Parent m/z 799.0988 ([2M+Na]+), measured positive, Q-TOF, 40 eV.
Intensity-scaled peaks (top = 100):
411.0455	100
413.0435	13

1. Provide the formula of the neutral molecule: C18H16N2O4S2
2. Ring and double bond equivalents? 12
